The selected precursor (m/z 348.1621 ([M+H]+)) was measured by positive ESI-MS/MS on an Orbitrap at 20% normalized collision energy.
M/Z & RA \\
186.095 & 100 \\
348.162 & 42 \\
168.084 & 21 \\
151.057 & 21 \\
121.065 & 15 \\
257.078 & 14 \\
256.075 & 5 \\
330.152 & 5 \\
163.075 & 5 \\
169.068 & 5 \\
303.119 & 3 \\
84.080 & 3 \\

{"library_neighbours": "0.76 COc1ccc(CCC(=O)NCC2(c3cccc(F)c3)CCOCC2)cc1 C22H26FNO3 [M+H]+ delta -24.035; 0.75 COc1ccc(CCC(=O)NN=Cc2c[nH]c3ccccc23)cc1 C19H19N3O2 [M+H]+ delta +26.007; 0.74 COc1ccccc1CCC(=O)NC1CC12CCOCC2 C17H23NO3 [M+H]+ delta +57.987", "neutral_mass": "347.1555", "candidate_formulas": "C13H26N5O2PS (+1.0 ppm), C11H21N7O6 (-1.5 ppm), C19H25NO3S (-2.0 ppm); 26 CHNOPSFCl formulas within 5 ppm", "formula": "C19H25NO3S", "precursor_ion": "C19H26NO3S+", "smiles": "COc1ccc(CCC(=O)NCCC(CCO)c2cccs2)cc1"}
